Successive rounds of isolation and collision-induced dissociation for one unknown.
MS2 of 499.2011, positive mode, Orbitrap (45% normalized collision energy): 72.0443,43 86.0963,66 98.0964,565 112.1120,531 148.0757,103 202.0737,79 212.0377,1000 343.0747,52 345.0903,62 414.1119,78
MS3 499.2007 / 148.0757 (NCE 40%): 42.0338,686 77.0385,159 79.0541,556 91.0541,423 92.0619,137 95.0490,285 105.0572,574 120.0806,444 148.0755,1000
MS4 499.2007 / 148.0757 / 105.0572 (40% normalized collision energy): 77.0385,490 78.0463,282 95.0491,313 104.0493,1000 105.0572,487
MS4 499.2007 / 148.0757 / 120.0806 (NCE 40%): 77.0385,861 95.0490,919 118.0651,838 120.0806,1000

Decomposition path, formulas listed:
C25H31N4O5S+, minus C16H21N3O4S gives C9H10NO+, minus C2H3O gives C7H7N+
C25H31N4O5S+, minus C16H21N3O4S gives C9H10NO+, minus CO gives C8H10N+
Which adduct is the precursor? [M+H]+. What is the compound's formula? C25H30N4O5S. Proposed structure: CN(C)S(=O)(=O)c1ccc(C(O)=C2C(=O)C(=O)N(CCN3CCCCC3)C2c2cccnc2)cc1.
